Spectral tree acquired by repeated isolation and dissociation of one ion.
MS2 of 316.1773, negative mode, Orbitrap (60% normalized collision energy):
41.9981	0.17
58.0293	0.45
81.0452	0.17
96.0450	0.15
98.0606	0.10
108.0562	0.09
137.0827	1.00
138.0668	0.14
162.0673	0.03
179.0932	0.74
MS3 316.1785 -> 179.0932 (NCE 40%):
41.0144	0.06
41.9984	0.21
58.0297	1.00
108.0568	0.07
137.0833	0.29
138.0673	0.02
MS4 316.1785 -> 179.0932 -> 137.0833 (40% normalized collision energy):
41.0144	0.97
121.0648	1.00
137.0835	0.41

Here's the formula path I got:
C16H22N5O2- -(C8H11NO)-> C8H11N4O- -(C2H2O)-> C6H9N4-
1. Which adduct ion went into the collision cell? [M-H]-
2. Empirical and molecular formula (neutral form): C16H23N5O2
3. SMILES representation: O=C(CC1CCCC(=O)N1)NCc1nnc(C2CC2)n1C1CC1
